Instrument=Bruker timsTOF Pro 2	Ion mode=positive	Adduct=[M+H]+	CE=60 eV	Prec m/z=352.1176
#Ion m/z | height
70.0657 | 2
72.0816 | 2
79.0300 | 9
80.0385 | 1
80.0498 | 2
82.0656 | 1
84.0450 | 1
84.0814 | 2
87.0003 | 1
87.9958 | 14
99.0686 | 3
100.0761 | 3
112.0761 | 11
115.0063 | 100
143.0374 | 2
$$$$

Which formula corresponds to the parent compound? C15H18ClN5O3. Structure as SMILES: CC1CN(C(=O)Cn2cc(Cl)cn2)CC(c2nc(C3CC3)no2)O1.
